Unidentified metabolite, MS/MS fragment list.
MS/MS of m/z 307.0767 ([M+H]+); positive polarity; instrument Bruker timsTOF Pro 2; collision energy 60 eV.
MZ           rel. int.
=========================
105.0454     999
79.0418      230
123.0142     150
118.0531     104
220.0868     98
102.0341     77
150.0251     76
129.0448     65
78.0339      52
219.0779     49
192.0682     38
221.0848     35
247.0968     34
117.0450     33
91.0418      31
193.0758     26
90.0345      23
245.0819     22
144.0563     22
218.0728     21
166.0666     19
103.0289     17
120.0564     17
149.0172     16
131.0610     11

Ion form [M+H]+; neutral M computed as 307.0767 - 1.0073 = 306.0694.
72 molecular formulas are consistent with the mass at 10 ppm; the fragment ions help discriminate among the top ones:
C12H11FN6OS -1.6 ppm, 100%
C15H10N6S +2.2 ppm, 98%
C11H15FN2O5S +2.8 ppm, 96%
C9H12F2N6O2S -5.3 ppm, 96%
Tie-break: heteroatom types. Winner C15H10N6S (+2.2 ppm, RDBE 14); runner-up C12H11FN6OS needs more element kinds.
Fragment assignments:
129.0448 C8H5N2+, loss of C7H6N4S
79.0418 C5H5N+, loss of C10H6N5S
78.0339 C5H4N+, loss of C10H7N5S
Confirmed: c1ccc2nc(Sc3nnc(-c4ccncc4)[nH]3)cnc2c1 (C15H10N6S).
